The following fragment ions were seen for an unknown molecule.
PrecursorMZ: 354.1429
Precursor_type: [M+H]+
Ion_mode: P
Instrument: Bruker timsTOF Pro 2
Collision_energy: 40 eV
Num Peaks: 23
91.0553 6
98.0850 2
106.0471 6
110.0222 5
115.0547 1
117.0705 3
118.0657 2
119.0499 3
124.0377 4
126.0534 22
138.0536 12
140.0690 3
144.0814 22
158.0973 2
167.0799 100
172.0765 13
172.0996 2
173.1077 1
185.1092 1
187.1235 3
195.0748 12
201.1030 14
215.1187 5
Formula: C17H18F3N3O2
Smiles: Cc1ccc(-c2cc(CN3CCN(CC(F)(F)F)C(=O)C3)on2)cc1
Name: 4-{[3-(4-methylphenyl)-1,2-oxazol-5-yl]methyl}-1-(2,2,2-trifluoroethyl)piperazin-2-one
